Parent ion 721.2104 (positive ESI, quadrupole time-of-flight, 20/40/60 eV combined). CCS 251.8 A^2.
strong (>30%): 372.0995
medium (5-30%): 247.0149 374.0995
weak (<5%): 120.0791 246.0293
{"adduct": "[2M+Na]+", "neutral_mass": "349.1096", "formula": "C16H19N3O4S", "smiles": "O=C(CCc1nc(-c2cccs2)no1)NC1(C(=O)O)CCCCC1"}
